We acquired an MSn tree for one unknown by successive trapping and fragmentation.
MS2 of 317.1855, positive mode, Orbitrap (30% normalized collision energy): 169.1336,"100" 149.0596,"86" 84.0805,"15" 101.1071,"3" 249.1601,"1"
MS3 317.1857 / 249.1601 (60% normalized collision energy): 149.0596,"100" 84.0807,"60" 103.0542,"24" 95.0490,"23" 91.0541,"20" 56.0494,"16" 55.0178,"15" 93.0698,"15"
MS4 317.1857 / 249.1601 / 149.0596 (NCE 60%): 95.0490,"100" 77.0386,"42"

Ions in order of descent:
C18H25N2O3+, minus C4H4O gives C14H21N2O2+, minus C5H12N2 gives C9H9O2+
- Which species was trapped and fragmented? [M+H]+
- Predicted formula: C18H24N2O3
- Proposed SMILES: CCc1ccc(O)c(C(=O)N2CCC(NC(=O)C3CC3)CC2)c1
- What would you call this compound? N-[1-(5-ethyl-2-hydroxybenzoyl)piperidin-4-yl]cyclopropanecarboxamide
